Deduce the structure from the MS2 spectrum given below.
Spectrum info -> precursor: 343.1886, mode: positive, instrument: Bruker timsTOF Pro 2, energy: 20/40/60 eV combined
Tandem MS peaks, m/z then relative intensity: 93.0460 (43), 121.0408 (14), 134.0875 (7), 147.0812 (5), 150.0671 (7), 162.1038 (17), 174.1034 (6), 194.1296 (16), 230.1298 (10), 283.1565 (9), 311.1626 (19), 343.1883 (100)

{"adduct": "[M+H]+", "fragments": "311.1626 C16H19N6O+, 162.1038 C9H12N3+, 93.0460 C5H5N2+", "neutral_losses": "CH4O (methanol) to 311.1626", "formula": "C17H22N6O2", "groups": "amide; methoxy; pyrrolidine", "smiles": "c1(C)cnc(C(=O)N2CC(c3nc(COC)n[nH]3)C(C3CC3)C2)cn1"}
